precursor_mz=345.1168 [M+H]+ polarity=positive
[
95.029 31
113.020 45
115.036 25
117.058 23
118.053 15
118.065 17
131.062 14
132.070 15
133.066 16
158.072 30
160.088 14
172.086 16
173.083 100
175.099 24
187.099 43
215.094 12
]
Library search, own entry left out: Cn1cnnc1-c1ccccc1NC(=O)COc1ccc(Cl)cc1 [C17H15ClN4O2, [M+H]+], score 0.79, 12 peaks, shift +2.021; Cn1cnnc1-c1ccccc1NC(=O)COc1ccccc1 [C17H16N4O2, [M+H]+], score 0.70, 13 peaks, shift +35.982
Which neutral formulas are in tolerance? C17H14F2N4O2 (+3.0 ppm), C10H25N4O3PS2 (-3.0 ppm), C16H18F2O6 (+6.9 ppm); 81 CHNOPSFCl formulas within 10 ppm
What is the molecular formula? C17H14F2N4O2
Inferred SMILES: C(=O)(COc1ccc(F)cc1F)Nc1ccccc1-c1nncn1C
Which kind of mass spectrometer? Bruker timsTOF Pro 2
CE: 60 eV
CCS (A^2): 176.8
